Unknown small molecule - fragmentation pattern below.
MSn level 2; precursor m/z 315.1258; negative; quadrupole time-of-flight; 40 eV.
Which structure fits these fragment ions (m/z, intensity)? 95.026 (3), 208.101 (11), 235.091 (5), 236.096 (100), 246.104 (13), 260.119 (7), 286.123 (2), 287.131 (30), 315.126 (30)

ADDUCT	[M-H]-
NEUTRAL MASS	316.1324
PRECURSOR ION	C19H15N4O-
FRAGMENTS	287.131 C18H15N4-; 236.096 C15H12N2O-; 208.101 C14H12N2-
NEUTRAL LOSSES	CO (carbon monoxide) to 287.131
FORMULA	C19H16N4O
RDBE	14
GROUPS	benzene ring, imidazole
SMILES	c12cc(C)c(C)cc1[nH]c(-c1ccc(Oc3cnccn3)cc1)n2
NAME	5,6-dimethyl-2-[4-(pyrazin-2-yloxy)phenyl]-1H-1,3-benzodiazole
